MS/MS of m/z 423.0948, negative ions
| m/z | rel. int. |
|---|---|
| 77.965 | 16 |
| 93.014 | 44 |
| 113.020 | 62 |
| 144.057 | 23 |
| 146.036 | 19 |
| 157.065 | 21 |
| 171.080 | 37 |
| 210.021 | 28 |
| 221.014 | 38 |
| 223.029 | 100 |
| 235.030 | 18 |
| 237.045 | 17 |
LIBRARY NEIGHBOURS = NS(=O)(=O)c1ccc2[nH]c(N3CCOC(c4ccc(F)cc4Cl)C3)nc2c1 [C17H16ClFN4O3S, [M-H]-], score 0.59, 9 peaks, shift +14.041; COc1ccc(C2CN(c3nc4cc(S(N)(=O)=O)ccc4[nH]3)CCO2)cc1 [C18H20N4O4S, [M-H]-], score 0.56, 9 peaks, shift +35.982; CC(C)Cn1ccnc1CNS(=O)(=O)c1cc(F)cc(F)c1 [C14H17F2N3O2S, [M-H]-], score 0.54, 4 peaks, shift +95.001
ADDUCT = [M-H]-
NEUTRAL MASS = 424.1017
FORMULA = C18H18F2N4O4S
PRECURSOR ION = C18H17F2N4O4S-
RDBE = 11
SMILES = COc1cc(F)cc(F)c1C1CN(c2nc3cc(S(N)(=O)=O)ccc3[nH]2)CCO1
NAME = 2-[2-(2,4-difluoro-6-methoxyphenyl)morpholin-4-yl]-1H-1,3-benzodiazole-5-sulfonamide
INSTRUMENT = Bruker timsTOF Pro 2
COLLISION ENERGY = 60 eV
CCS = 211.7
